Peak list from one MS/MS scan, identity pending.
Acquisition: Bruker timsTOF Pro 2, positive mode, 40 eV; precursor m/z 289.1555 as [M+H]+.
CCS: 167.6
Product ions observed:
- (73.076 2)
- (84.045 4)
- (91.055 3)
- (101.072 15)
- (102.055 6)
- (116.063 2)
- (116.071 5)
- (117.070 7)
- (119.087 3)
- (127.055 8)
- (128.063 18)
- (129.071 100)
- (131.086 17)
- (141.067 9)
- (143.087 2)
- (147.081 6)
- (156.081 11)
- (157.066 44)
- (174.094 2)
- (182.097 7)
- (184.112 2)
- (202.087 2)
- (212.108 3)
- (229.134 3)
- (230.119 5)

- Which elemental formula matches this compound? C16H20N2O3
- Groups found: amide; alcohol; benzene ring
- SMILES: CC(=O)N1CC(NC(=O)C2(O)CCc3ccccc3C2)C1
- Which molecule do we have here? N-(1-acetylazetidin-3-yl)-2-hydroxy-1,2,3,4-tetrahydronaphthalene-2-carboxamide
